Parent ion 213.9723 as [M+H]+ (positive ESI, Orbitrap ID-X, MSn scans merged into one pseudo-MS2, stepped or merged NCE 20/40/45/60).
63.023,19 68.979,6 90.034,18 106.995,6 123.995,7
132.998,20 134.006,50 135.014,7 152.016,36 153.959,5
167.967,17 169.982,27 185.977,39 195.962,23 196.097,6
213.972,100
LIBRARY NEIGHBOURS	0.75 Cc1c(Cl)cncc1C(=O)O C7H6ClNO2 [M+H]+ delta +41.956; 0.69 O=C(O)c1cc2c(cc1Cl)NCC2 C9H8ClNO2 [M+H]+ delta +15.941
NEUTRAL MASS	212.9651
CANDIDATE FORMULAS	C8H4ClNO2S (-0.5 ppm), C4H2F3N3S2 (+3.8 ppm), C5H2ClF2NO4 (+4.6 ppm); 4 CHNOPSFCl formulas within 5 ppm
FORMULA	C8H4ClNO2S
NEUTRAL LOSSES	H2O (water) to 195.962, CO (carbon monoxide) to 185.977, CO2 (carbon dioxide) to 169.982, CH2O2 (formic acid (or H2O + CO)) to 167.967
RDBE	7
SMILES	O=C(O)c1csc2ncc(Cl)cc12
